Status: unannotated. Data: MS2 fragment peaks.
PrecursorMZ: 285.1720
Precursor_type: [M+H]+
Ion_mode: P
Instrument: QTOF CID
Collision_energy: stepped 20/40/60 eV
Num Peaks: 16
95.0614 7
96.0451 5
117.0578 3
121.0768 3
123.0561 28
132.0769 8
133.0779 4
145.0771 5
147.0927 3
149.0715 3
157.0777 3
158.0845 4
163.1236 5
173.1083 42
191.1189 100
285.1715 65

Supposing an [M+H]+ ion, M works out to 285.1720 - 1.0073 = 284.1647 Da.
16 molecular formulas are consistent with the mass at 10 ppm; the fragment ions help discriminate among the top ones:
C13H21FN4O2 -0.5 ppm, 77%
C14H25N2O2P -2.3 ppm, 72%
C16H20N4O +3.6 ppm, 97%
C13H24N4OS -8.3 ppm, 72%
C9H17FN10 +9.0 ppm, 82%
Under C16H20N4O, m/z 123.0561 reads as C6H7N2O+; under C9H17FN10 it has no valid formula.
Preferred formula C16H20N4O -- +3.6 ppm, RDBE 9, strongest fragment support.
Going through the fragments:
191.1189 C11H15N2O+, loss of C5H6N2
173.1083 C11H13N2+, loss of C5H8N2O
163.1236 C10H15N2+, loss of C6H6N2O
158.0845 C10H10N2+, loss of C6H11N2O
145.0771 C9H9N2+, loss of C7H12N2O
133.0779 C8H9N2+, loss of C8H12N2O
123.0561 C6H7N2O+, loss of C10H14N2
117.0578 C8H7N+, loss of C8H14N3O
95.0614 C5H7N2+, loss of C11H14N2O
Portions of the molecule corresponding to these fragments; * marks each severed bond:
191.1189 *C(=O)c1cn(C)nc1C1CCCCC1
163.1236 *c1cn(C)nc1C1CCCCC1
145.0771 *c1cn(*)nc1C1CCCCC1
123.0561 *C(=O)Nc1ccncc1
Formula C16H20N4O - structure Cn1cc(C(=O)Nc2ccncc2)c(C2CCCCC2)n1.
